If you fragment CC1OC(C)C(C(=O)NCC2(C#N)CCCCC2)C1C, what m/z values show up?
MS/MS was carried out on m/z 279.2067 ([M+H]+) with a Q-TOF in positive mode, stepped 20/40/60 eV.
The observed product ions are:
{67.055: 0.04 / 69.070: 0.03 / 77.039: 0.03 / 79.055: 0.03 / 93.070: 0.05 / 95.086: 0.24 / 97.065: 1.00 / 97.102: 0.05 / 110.097: 0.18 / 123.081: 0.04 / 138.091: 0.05 / 139.123: 0.28 / 141.091: 0.20 / 235.181: 0.27 / 261.196: 0.31 / 279.207: 0.25}
CCS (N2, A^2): 169.7
